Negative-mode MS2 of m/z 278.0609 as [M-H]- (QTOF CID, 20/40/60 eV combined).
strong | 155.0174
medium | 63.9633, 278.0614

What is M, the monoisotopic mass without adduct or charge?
279.0678
Give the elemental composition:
C12H13N3O3S
Putative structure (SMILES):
C=CCn1c(S(=O)(=O)Cc2ccccc2)n[nH]c1=O
Chemical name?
3-phenylmethanesulfonyl-4-(prop-2-en-1-yl)-4,5-dihydro-1H-1,2,4-triazol-5-one
